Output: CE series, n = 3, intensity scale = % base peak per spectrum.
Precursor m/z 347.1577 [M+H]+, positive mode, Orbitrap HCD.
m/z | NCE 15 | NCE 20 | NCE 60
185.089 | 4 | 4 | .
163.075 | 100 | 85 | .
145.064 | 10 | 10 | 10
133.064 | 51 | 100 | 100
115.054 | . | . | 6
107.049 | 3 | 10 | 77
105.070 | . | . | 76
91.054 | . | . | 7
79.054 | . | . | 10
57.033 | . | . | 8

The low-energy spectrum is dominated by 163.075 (C10H11O2+), the high-energy spectrum by 133.064 (C9H9O+).
So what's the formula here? C16H21F3N2O3. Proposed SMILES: c1ccc2c(c1)C(NC(=O)NC(C(C)C)C(F)(F)F)C(CO)CO2.
